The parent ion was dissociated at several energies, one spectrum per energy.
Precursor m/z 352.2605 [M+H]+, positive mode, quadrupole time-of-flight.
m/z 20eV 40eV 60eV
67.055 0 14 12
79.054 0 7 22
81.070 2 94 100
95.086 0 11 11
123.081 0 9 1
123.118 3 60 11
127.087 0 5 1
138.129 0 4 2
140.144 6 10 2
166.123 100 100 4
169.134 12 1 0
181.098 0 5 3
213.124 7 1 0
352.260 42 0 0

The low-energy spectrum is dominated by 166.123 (C10H16NO+), the high-energy spectrum by 81.070 (C6H9+).
FRAGMENTS	169.134 C9H17N2O+, 166.123 C10H16NO+, 140.144 C9H18N+, 123.118 C9H15+, 95.086 C7H11+, 81.070 C6H9+, 79.054 C6H7+, 67.055 C5H7+
FORMULA	C19H33N3O3
SMILES	COCCC(=O)N1CCC(NC(=O)N2C(C)CC3CCCCC32)CC1
